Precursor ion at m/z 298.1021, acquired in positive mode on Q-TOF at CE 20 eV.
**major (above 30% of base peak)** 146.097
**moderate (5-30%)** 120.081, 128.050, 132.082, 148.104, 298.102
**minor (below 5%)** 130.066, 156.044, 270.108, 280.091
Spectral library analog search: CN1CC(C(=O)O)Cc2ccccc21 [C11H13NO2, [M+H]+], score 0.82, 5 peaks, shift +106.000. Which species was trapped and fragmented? [M+H]+. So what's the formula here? C16H15N3OS. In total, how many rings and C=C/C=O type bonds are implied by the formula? 11. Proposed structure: CC(c1nc(-c2cccs2)no1)N1CCc2ccccc21. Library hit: 1-{1-[3-(thiophen-2-yl)-1,2,4-oxadiazol-5-yl]ethyl}-2,3-dihydro-1H-indole.
